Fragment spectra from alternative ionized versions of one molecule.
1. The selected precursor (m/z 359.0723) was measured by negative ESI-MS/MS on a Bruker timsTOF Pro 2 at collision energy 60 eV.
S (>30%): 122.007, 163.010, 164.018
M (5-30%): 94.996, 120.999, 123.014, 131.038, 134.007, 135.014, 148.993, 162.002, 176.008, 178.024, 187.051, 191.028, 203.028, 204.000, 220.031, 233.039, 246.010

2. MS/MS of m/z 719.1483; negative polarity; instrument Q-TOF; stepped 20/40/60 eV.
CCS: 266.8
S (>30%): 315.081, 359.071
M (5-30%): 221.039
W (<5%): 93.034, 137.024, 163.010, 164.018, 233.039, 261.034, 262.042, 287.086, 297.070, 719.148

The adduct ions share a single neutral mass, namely 360.0796 from 359.0723 as [M-H]-, 360.0778 from 719.1483 as [2M-H]-.
Question: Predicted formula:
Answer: C17H16N2O5S
Question: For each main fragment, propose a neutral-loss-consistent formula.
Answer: from the [M-H]- precursor, 164.018 C8H6NOS-; 163.010 C8H5NOS-; 135.014 C7H5NS-; 134.007 C7H4NS-; 122.007 C6H4NS-
Question: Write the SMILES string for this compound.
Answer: c1cc2c(cc1C(=O)N(C)Cc1cc(C(=O)O)c(C)o1)NC(=O)CS2
